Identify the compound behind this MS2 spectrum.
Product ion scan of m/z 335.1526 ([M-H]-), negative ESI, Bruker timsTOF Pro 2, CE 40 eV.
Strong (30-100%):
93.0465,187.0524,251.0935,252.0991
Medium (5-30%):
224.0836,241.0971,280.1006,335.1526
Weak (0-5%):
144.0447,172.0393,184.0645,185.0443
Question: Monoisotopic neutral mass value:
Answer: 336.1586
Question: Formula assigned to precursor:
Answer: C19H19N4O2-
Question: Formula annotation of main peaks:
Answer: 251.0935 C14H11N4O-; 187.0524 C10H7N2O2-; 93.0465 C5H5N2-
Question: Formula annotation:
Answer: C19H20N4O2
Question: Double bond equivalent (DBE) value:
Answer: 12
Question: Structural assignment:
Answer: Nc1ccnc(C(=O)Nc2ccc3c(c2)CCC(=O)N3CC2CC2)c1
Question: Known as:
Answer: 4-amino-N-[1-(cyclopropylmethyl)-2-oxo-1,2,3,4-tetrahydroquinolin-6-yl]pyridine-2-carboxamide
